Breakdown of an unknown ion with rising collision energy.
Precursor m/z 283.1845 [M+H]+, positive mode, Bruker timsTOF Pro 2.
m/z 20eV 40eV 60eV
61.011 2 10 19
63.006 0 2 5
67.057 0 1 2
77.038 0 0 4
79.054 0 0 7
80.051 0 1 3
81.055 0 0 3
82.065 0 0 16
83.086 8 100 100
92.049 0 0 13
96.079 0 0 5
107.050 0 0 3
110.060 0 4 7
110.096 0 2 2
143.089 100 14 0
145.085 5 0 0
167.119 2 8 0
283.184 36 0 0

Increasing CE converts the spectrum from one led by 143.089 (C8H15S+) to one led by 83.086 (C6H11+).
1. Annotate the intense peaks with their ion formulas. 143.089 C8H15S+, 92.049 C6H6N+, 83.086 C6H11+, 82.065 C5H8N+, 61.011 C2H5S+
2. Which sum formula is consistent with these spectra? C15H26N2OS
3. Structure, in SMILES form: O=C1CC2(CCN(CCSC3CCCCC3)C2)CN1
